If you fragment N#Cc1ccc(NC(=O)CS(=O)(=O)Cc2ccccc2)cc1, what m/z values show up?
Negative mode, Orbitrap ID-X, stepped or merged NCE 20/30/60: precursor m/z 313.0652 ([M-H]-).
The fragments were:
63.962:100[O2S-] 77.977:15[CH2O2S-] 79.957:13[O3S-] 103.957:7[C2O3S-] 105.071:12 117.045:4[C7H5N2-] 154.009:3[C7H6O2S-] 169.033:95[C8H9O2S-] 195.012:15[C9H7O3S-] 313.066:28[C16H13N2O3S-]
